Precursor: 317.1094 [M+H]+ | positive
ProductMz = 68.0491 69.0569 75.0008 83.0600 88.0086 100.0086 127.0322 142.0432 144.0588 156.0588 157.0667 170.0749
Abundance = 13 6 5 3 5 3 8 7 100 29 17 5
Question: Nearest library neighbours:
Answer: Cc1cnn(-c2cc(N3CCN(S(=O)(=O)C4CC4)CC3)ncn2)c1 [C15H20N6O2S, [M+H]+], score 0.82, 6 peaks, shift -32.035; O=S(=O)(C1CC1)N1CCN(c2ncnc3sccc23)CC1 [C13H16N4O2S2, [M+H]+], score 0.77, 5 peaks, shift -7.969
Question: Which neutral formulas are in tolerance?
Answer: C12H20N4O2S2 (-2.0 ppm), C13H26Cl2O2S (-3.0 ppm), C13H21N2O3PS (+3.4 ppm); 33 CHNOPSFCl formulas within 5 ppm
Question: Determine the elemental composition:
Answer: C12H20N4O2S2
Question: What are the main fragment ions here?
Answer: 170.0749 C7H12N3S+, 157.0667 C6H11N3S+, 156.0588 C6H10N3S+, 144.0588 C5H10N3S+, 142.0432 C5H8N3S+, 127.0322 C5H7N2S+, 69.0569 C4H7N+, 68.0491 C4H6N+
Question: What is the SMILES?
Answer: CC(C)c1nnc(N2CCN(S(=O)(=O)C3CC3)CC2)s1
Question: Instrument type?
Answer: Orbitrap ID-X
Question: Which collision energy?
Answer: NCE 60
